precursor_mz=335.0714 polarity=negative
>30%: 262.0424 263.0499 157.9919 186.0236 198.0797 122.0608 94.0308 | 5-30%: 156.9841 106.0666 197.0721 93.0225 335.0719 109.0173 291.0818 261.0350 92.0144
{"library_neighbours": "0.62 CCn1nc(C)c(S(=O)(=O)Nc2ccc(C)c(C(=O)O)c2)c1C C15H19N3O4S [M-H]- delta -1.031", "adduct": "[M-H]-", "neutral_mass": "336.0780", "candidate_formulas": "C8H22ClN4O4PS (-0.3 ppm), C15H16N2O5S (+2.0 ppm), C9H16ClF3N4O4 (-7.6 ppm), C19H16N2S2 (+9.5 ppm); 103 CHNOPSFCl formulas within 10 ppm", "formula": "C15H16N2O5S", "precursor_ion": "C15H15N2O5S-", "groups": "carboxylic acid, aniline nitrogen, sulfonamide, benzene ring, pyridine", "smiles": "CCOc1ccc(S(=O)(=O)Nc2ccc(C)c(C(=O)O)c2)cn1", "instrument": "Bruker timsTOF Pro 2", "collision_energy": "40 eV", "ccs": "179.3"}
